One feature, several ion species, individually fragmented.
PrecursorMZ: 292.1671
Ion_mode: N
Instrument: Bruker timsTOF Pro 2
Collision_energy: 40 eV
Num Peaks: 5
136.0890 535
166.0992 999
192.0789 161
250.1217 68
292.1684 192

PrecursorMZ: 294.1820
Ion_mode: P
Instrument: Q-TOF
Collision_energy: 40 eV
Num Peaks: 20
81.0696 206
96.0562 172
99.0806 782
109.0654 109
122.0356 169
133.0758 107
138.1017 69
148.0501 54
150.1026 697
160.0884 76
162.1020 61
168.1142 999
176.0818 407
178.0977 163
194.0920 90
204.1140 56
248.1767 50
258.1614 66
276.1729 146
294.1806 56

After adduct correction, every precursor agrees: 293.1744 from 292.1671 as [M-H]-; 293.1747 from 294.1820 as [M+H]+.
formula	C15H23N3O3
fragments	from the [M+H]+ precursor, 176.0818 C9H10N3O+, 168.1142 C8H14N3O+, 150.1026 C8H12N3+, 99.0806 C6H11O+, 81.0696 C6H9+
smiles	CC1CC(C)C(C(=O)Nc2cc(C3CCCOC3)[nH]n2)O1
